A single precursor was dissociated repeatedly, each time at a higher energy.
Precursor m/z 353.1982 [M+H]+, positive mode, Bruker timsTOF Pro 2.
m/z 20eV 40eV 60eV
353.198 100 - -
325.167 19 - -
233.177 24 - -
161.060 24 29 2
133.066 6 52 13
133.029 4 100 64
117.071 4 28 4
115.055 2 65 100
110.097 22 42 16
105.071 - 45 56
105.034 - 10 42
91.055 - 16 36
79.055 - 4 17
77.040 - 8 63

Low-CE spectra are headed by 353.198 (C20H25N4O2+); high-CE spectra are headed by 115.055 (C9H7+).
Fragments	325.167 C18H21N4O2+; 161.060 C10H9O2+; 133.066 C9H9O+; 133.029 C8H5O2+; 117.071 C9H9+; 115.055 C9H7+; 105.071 C8H9+; 105.034 C7H5O+
Formula	C20H24N4O2
Smiles	CN(Cc1ncccn1)C1CCN(C(=O)c2ccccc2OC2CC2)C1
Name	1-(2-cyclopropoxybenzoyl)-N-methyl-N-[(pyrimidin-2-yl)methyl]pyrrolidin-3-amine
